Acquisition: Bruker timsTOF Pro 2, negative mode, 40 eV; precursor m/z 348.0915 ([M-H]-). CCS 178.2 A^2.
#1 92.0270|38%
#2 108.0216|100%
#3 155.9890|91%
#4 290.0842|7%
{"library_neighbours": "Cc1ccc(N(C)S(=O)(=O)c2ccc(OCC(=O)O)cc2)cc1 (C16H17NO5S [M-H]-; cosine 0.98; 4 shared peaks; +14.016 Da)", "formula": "C17H19NO5S", "fragments": "290.0842 C15H16NO3S-, 155.9890 C6H4O3S-, 92.0270 C6H4O-", "smiles": "Cc1ccc(C)c(N(C)S(=O)(=O)c2ccc(OCC(=O)O)cc2)c1", "name": "2-{4-[(2,5-dimethylphenyl)(methyl)sulfamoyl]phenoxy}acetic acid"}
